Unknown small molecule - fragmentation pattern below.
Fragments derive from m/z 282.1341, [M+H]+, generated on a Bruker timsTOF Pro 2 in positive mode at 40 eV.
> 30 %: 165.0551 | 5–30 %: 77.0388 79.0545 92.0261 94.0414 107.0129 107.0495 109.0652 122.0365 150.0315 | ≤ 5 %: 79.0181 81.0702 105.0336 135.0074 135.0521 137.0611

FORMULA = C14H19NO5
GROUPS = ester; amide; methoxy; benzene ring
SMILES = COC(=O)C(C)(C)NC(=O)c1cc(OC)ccc1OC
